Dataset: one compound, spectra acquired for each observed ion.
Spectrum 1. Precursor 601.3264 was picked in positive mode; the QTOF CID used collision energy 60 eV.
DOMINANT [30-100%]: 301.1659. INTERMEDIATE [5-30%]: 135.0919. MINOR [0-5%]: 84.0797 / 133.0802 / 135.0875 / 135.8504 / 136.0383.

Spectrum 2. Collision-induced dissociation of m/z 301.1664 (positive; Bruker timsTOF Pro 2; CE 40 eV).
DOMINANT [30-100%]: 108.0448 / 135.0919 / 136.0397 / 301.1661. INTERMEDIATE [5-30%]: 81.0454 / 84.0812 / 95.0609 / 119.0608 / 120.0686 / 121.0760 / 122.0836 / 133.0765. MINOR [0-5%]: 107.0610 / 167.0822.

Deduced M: 300.1596 from 601.3264 as [2M+H]+, 300.1591 from 301.1664 as [M+H]+.
{"formula": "C16H20N4O2", "fragments": "from the [M+H]+ precursor, 136.0397 C7H6NO2+; 135.0919 C8H11N2+; 133.0765 C8H9N2+; 120.0686 C7H8N2+; 108.0448 C6H6NO+", "smiles": "Cc1cc(C(=O)N(C)CC2CCc3nccn3C2)cc(O)n1"}
